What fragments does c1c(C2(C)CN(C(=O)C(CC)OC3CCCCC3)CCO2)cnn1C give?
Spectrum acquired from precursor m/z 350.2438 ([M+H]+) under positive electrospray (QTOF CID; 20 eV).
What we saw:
(83.060 6) <C4H7N2+>
(100.076 8) <C5H10NO+>
(168.103 3) <C9H14NO2+>
(182.129 8) <C9H16N3O+>
(186.113 100) <C9H16NO3+>
(268.166 58) <C13H22N3O3+>
(268.190 8) <C15H26NO3+>
(350.244 23) <C19H32N3O3+>
CCS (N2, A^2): 187.9
